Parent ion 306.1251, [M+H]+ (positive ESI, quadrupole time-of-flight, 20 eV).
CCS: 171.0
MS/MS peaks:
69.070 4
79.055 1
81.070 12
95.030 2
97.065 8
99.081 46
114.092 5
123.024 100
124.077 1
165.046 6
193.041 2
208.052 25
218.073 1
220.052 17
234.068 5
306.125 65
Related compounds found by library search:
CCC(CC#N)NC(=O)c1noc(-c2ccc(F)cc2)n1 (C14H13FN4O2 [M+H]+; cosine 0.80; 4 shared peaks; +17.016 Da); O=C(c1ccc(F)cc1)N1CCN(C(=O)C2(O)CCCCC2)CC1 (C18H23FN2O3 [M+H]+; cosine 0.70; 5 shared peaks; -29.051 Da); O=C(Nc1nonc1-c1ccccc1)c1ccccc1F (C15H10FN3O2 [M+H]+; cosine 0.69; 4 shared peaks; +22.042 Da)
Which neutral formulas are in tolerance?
C15H16FN3O3 (+0.8 ppm), C16H20NO3P (-0.8 ppm), C14H21ClFNO3 (-5.2 ppm), C10H19N5O4S (+6.7 ppm), C13H15F4N3O (+8.8 ppm); 41 CHNOPSFCl formulas within 10 ppm
Neutral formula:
C15H16FN3O3
Q: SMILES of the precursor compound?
N(C(=O)c1noc(-c2ccc(F)cc2)n1)C(C)C1CCOC1
